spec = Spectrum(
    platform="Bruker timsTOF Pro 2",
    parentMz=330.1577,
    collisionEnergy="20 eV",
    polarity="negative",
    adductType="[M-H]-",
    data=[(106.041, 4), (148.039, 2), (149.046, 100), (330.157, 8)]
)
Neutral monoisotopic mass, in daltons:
331.1644
Best-fit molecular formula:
C16H21N5O3
Assign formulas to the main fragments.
149.046 C6H5N4O-; 106.041 C5H4N3-
Which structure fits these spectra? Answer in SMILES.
CC(C)C(=O)N1CCC(c2nc(-c3cc(C(N)=O)c[nH]3)no2)CC1
